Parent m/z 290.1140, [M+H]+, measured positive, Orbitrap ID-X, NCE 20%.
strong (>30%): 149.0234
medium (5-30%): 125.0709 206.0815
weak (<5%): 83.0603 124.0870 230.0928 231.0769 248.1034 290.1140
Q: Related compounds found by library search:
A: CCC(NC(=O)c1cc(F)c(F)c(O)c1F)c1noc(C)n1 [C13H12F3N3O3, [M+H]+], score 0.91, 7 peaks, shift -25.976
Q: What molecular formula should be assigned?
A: C14H15N3O4
Q: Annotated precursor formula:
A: C14H16N3O4+
Q: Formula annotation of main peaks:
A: 206.0815 C11H12NO3+, 149.0234 C8H5O3+, 125.0709 C6H9N2O+
Q: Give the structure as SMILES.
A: CCC(NC(=O)c1cccc(C(=O)O)c1)c1noc(C)n1
